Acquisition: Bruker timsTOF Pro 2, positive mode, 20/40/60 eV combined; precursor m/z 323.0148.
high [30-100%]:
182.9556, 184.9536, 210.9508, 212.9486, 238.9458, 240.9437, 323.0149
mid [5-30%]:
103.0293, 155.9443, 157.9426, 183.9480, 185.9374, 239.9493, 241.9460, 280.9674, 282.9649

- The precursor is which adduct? [M+H]+
- Mass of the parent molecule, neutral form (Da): 322.0065
- Assign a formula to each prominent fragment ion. 280.9674 C9H6BrN4O2+; 210.9508 C7H4BrN2O+; 182.9556 C6H4BrN2+; 103.0293 C6H3N2+
- Name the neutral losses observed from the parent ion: C3H6 (propene) to 280.9674
- Which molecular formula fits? C12H11BrN4O2
- List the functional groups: benzene ring; imidazole; aryl bromide
- What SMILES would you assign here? CC(C)c1noc(-c2cc(Br)cc3[nH]c(=O)[nH]c23)n1
- Common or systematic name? 6-bromo-4-[3-(propan-2-yl)-1,2,4-oxadiazol-5-yl]-2,3-dihydro-1H-1,3-benzodiazol-2-one
